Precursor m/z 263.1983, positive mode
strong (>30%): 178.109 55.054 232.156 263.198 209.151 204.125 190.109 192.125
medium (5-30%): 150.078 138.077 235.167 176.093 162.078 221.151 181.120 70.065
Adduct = [M+H]+
Candidate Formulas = C15H25F3 (+0.7 ppm), C13H22N6 (+1.6 ppm), C10H23FN6O (-2.7 ppm)
Formula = C13H22N6
Fragments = 232.156 C12H18N5+, 209.151 C9H17N6+, 204.125 C10H14N5+, 192.125 C9H14N5+, 190.109 C9H12N5+, 178.109 C8H12N5+, 150.078 C6H8N5+, 55.054 C4H7+
Neutral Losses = CH5N (methylamine) to 232.156
Rdbe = 6
Groups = secondary amine; pyrrolidine; pyrimidine
Smiles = CNC1CCN(c2cc(NCC3CC3)nc(N)n2)C1
Name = Adriforant
Instrument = Orbitrap ID-X
Collision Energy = NCE 45%
